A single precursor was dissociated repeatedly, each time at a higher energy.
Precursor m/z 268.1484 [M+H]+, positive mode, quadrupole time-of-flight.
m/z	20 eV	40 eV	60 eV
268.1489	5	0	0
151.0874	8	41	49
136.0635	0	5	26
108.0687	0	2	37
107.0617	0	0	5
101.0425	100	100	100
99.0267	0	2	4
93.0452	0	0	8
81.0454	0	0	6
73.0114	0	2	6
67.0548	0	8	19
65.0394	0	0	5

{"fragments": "151.0874 C8H11N2O+, 136.0635 C7H8N2O+, 108.0687 C6H8N2+, 101.0425 C5H9S+, 67.0548 C5H7+", "formula": "C13H21N3OS", "smiles": "CC(C)c1cc(C(=O)NCC2CCCS2)nn1C"}
